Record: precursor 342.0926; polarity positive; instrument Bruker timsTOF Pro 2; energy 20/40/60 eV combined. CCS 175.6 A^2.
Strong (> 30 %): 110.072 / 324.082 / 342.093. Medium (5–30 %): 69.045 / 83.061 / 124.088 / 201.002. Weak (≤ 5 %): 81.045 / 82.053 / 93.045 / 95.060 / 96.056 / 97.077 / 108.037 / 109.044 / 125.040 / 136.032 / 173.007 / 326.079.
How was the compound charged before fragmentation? [M+H]+. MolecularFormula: C14H16FN3O4S. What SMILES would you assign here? CCN(c1cnn(C)c1)S(=O)(=O)c1cc(F)c(C)c(C(=O)O)c1.
